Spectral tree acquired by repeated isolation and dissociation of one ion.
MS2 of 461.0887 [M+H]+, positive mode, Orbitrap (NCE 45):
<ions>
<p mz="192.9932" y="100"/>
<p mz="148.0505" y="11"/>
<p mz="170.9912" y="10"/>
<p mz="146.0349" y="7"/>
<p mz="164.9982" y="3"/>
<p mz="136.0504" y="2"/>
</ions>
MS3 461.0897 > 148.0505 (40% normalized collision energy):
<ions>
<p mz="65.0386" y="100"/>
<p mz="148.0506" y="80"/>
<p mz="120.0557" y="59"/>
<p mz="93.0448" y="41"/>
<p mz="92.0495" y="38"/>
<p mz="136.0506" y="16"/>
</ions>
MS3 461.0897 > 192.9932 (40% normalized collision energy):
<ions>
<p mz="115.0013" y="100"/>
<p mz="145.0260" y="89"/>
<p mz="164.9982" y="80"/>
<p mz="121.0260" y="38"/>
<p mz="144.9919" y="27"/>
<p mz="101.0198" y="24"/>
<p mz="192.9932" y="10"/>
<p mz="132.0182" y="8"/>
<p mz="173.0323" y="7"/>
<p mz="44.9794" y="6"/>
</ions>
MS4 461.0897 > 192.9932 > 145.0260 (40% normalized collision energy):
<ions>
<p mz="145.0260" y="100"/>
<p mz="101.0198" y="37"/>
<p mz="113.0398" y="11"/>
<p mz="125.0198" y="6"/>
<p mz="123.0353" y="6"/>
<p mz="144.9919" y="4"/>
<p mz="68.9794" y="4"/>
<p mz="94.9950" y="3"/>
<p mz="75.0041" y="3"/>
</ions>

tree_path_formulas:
C21H16F3N4O3S+ -(C14H10F3NO2S)-> C7H6N3O+
C21H16F3N4O3S+ -(C14H12N4O2)-> C7H4F3OS+ -(OS)-> C7H4F3+
Proposed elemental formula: C21H15F3N4O3S
Propose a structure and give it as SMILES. O=C(NCc1ccc(S(=O)(=O)c2cccc(C(F)(F)F)c2)cc1)c1cnc2[nH]ncc2c1
